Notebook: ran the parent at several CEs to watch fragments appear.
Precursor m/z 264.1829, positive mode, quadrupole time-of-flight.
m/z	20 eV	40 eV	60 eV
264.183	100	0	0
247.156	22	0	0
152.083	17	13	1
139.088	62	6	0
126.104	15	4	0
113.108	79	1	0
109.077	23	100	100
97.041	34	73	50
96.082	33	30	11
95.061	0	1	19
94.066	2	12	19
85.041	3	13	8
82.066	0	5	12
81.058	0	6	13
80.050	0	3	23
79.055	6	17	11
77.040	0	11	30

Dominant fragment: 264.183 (C13H22N5O+) at low energy, 109.077 (C6H9N2+) at high energy.
Adduct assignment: [M+H]+
So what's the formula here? C13H21N5O
Assigned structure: Cn1nccc1CCNC(=O)N1CC2CCC2(N)C1
